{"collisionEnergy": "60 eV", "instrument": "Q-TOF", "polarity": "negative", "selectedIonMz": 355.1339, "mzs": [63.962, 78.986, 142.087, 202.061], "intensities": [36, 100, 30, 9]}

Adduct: [M+HCOO]-
Candidate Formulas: C15H22N2O3S (+1.9 ppm), C10H23ClN6OS (+4.6 ppm), C16H15FN6 (+4.8 ppm); 37 CHNOPSFCl formulas within 10 ppm
Formula: C15H22N2O3S
Smiles: CC(C(=O)NCCN1CCS(=O)(=O)CC1)c1ccccc1
